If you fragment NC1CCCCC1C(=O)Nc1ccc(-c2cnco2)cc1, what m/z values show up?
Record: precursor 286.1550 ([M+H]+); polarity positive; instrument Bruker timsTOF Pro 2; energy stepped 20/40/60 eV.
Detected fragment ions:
77.039	2	C6H5+
79.055	3	C6H7+
81.071	8	C6H9+
82.066	8	C5H8N+
83.086	5	C6H11+
98.097	10	C6H12N+
106.066	8	C7H8N+
116.050	3	C8H6N+
117.058	2	C8H7N+
126.092	24	C7H12NO+
132.069	4	C8H8N2+
133.077	11	C8H9N2+
159.056	4	C9H7N2O+
161.072	100	C9H9N2O+
268.145	3	C16H18N3O+
286.156	11	C16H20N3O2+
